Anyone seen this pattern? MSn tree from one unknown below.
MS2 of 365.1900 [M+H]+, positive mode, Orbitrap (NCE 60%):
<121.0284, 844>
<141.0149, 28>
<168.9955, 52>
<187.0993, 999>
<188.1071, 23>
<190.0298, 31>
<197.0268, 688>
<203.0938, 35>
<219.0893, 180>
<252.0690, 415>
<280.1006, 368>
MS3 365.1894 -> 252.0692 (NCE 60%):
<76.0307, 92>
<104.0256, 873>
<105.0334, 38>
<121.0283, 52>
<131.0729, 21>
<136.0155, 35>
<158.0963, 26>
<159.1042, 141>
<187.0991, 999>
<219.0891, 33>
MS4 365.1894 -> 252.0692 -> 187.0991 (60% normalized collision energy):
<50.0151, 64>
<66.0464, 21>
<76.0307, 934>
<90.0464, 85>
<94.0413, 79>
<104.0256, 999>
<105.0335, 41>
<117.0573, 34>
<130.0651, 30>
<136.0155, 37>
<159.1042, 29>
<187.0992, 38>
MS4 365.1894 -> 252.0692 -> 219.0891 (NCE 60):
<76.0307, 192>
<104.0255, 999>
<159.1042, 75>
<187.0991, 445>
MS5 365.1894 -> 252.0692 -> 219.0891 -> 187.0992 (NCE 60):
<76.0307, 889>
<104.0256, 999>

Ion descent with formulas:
C19H29N2O3S+ -(C7H15N)-> C12H14NO3S+ -(HO2S)-> C12H13NO+
C19H29N2O3S+ -(C7H15N)-> C12H14NO3S+ -(HS)-> C12H13NO3+ -(O2)-> C12H13NO+
FORMULA: C19H28N2O3S
SMILES: CCS(=O)(=O)c1ccc(C(=O)N2CCCC2CN2CCCCC2)cc1
